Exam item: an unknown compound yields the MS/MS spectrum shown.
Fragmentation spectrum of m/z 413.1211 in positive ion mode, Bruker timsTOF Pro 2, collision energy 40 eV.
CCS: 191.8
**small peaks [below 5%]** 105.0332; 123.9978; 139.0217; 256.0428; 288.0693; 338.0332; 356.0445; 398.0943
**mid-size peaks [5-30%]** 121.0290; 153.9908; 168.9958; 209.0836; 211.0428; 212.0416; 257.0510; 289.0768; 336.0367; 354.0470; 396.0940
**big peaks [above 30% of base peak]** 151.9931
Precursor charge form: [M+NH4]+. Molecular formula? C18H21NO5S2. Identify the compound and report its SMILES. CC(C)S(=O)(=O)c1ccc(C(=O)N(C)c2ccc(S(C)(=O)=O)cc2)cc1.
